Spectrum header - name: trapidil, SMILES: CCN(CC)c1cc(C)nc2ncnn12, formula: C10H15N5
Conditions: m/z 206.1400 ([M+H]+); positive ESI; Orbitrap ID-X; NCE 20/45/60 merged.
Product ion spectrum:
above 30% of base peak | 206.140 [C10H16N5+]
5-30% | 109.051 150.077 [C6H8N5+] 178.109 [C8H12N5+] 67.029 108.055 162.077 [C7H8N5+]
below 5% | 137.082
